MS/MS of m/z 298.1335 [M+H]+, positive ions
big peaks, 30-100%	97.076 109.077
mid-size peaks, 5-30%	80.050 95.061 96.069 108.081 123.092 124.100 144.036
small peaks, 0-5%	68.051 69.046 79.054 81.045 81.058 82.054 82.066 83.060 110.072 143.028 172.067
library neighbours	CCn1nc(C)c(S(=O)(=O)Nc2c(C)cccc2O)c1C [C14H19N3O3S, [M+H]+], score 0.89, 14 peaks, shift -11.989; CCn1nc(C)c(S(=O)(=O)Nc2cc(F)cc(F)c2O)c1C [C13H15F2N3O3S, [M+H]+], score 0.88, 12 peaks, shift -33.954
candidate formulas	C12H19N5O2S (+0.9 ppm), C7H14F3N9O (-3.8 ppm), C9H17F2N5O4 (+4.6 ppm), C11H23NO6S (+5.4 ppm); 25 CHNOPSFCl formulas within 10 ppm
formula	C12H19N5O2S
precursor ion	C12H20N5O2S+
groups	sulfonamide; pyrazole
smiles	CCn1nc(C)c(S(=O)(=O)N(C)c2cnn(C)c2)c1C
instrument	Bruker timsTOF Pro 2
collision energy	60 eV
ccs	165.7
